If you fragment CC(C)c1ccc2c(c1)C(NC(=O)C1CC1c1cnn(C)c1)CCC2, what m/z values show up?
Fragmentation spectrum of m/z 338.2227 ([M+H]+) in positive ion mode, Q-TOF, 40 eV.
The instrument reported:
x = [91.055,94.066,117.070,121.076,129.070,131.086,149.071,166.098,173.133]
i = [4,3,5,15,4,100,19,7,51]
Collision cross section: 191.7
